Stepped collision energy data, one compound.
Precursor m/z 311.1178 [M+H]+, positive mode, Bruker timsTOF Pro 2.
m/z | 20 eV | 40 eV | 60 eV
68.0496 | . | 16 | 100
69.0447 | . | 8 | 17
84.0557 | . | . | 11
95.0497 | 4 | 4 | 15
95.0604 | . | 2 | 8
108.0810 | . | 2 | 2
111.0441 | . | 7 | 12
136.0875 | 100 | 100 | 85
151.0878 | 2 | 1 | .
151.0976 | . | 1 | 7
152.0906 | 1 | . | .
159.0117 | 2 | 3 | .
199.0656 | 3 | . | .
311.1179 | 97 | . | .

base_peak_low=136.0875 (C7H10N3+); base_peak_high=68.0496 (C4H6N+)
- Which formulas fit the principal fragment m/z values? 136.0875 C7H10N3+, 95.0497 C6H7O+, 84.0557 C3H6N3+, 68.0496 C4H6N+
- Give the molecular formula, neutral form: C13H18N4O3S
- Inferred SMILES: Cc1nc2n(n1)CCCC2NS(=O)(=O)c1cc(C)oc1C
